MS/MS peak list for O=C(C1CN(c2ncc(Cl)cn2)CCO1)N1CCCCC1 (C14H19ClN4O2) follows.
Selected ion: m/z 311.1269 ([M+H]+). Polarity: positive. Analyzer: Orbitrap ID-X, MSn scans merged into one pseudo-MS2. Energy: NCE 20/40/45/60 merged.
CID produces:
85.9791 (13), 86.0963 (17, C5H12N+), 107.0477 (7, C5H5N3+), 113.9978 (5, C4H3ClN2+), 115.0057 (14, C4H4ClN2+), 131.0006 (18), 142.0165 (74, C5H5ClN3+), 156.0322 (6, C6H7ClN3+), 170.0479 (42, C7H9ClN3+), 180.0323 (25, C8H7ClN3+), 198.0429 (100, C8H9ClN3O+), 311.1271 (87, C14H20ClN4O2+)
